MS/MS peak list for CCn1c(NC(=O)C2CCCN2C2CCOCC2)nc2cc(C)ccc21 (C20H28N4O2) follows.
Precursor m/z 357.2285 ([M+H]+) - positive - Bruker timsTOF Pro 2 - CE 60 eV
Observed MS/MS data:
STRONG (above 30% of base peak):
110.097 [C7H12N+], 154.123 [C9H16NO+]
MEDIUM (5-30%):
70.066 [C4H8N+], 84.082 [C5H10N+], 67.055 [C5H7+], 85.066 [C5H9O+]
WEAK (below 5%):
148.088 [C8H10N3+], 124.112 [C8H14N+], 176.118 [C10H14N3+]
